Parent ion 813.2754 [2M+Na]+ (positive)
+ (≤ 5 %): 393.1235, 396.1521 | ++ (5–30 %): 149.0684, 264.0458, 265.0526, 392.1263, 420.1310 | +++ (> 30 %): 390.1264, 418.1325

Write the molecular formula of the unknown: C17H22FN5O3S
Functional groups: amide; methoxy; thioether; benzene ring; aryl fluoride
Tentative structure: n1nnn(CC2CCCO2)c1SCC(=O)N(C)Cc1ccc(OC)c(F)c1
Which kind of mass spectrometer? Bruker timsTOF Pro 2
Collision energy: 40 eV
Collision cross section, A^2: 265.7
